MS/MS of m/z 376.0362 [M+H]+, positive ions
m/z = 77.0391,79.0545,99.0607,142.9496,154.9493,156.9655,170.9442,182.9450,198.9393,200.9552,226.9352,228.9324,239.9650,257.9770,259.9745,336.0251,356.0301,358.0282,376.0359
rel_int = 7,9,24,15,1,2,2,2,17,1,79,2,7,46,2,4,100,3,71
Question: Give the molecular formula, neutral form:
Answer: C15H16BrF2NO3
Question: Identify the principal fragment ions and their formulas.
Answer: 356.0301 C15H16BrFNO3+, 257.9770 C9H9BrNO3+, 239.9650 C9H7BrNO2+, 226.9352 C8H4BrO3+, 198.9393 C7H4BrO2+, 99.0607 C6H8F+, 79.0545 C6H7+, 77.0391 C6H5+
Question: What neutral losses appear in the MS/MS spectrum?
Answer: FH (hydrogen fluoride) to 356.0301
Question: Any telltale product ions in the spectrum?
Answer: 77.0391 = phenyl
Question: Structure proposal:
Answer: O=C(O)c1cc(Br)cc(C(=O)N(C)C2CCC(F)(F)CC2)c1
Question: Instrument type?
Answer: Bruker timsTOF Pro 2
Question: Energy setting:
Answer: 20/40/60 eV combined
Question: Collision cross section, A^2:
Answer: 179.2
